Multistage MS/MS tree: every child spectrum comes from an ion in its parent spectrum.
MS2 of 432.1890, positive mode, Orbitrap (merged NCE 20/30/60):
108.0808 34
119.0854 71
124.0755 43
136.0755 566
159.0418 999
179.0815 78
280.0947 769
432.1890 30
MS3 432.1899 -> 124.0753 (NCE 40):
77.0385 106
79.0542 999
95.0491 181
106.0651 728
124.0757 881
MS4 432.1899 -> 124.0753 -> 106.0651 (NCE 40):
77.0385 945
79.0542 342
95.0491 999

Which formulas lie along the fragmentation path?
C23H25F3N3O2+ -(C16H15F3N2O)-> C7H10NO+ -(H2O)-> C7H8N+
Adduct	[M+H]+
Formula	C23H24F3N3O2
Smiles	c1cc(Cn2cc(C)c(C(=O)NCc3c(C)cc(C)[nH]c3=O)c2C)ccc1C(F)(F)F
Name	DM-01
